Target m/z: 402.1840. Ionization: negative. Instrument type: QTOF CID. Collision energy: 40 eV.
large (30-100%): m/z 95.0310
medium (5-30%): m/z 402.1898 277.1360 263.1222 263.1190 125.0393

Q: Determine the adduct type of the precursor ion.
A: [M-H]-
Q: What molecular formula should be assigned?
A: C21H26FN3O4
Q: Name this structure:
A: 5-fluoro-2-methoxy-N-{5-[2-(2-oxopyrrolidin-3-yl)acetyl]-5-azaspiro[2.5]octan-7-yl}benzamide
Q: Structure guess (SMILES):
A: COc1ccc(F)cc1C(=O)NC1CN(C(=O)CC2CCNC2=O)CC2(CC2)C1
